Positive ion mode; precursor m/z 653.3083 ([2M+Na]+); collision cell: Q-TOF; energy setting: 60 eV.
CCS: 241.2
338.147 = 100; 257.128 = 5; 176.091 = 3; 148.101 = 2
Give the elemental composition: C17H21N3O3. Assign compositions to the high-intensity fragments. 338.147 C17H21N3NaO3+, 257.128 C15H17N2O2+. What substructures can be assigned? secondary amine, benzene ring. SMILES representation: Cc1nnc(CC2CCC(NCc3cccc4c3OCO4)C2)o1.
